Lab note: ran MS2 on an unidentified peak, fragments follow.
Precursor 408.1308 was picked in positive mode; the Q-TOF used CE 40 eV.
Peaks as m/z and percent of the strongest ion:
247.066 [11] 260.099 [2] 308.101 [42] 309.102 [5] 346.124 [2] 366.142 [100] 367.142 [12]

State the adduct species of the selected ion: [M+Na]+. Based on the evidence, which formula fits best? C18H19F4N3O2. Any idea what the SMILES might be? Fc1ccc(-n2nc(C(=O)N(CCOC)CC(F)F)c3c2CCC3)cc1F.
